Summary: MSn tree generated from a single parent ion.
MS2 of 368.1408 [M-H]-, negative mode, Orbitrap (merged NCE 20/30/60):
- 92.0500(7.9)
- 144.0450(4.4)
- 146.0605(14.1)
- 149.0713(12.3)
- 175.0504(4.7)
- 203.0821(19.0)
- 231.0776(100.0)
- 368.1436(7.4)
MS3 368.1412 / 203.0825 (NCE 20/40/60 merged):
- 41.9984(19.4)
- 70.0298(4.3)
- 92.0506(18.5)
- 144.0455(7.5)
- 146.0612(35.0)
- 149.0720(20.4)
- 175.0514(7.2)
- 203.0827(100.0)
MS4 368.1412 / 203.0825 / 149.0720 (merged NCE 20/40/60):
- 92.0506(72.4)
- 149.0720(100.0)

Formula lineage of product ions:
C20H19FN3O3-, minus C9H8FNO gives C11H11N2O2-, minus C3H2O gives C8H9N2O-
formula: C20H20FN3O3
smiles: CNC(=O)c1cccc(NC(=O)C2CC(=O)N(c3ccc(F)c(C)c3)C2)c1
